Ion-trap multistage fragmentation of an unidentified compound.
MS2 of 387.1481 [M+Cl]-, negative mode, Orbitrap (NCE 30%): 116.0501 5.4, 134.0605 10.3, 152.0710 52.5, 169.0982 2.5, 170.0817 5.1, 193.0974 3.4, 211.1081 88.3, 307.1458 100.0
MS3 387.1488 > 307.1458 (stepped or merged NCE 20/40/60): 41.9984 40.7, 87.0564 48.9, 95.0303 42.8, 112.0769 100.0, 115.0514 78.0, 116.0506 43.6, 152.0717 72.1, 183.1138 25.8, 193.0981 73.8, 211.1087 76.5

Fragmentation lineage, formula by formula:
C18H25ClFN2O4- -(C2H5ClO)-> C16H20FN2O3-
1. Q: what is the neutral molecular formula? C18H25FN2O4
2. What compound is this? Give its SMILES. CC(O)C(NC(=O)C1CCCC1)C(=O)NCC(O)c1ccccc1F
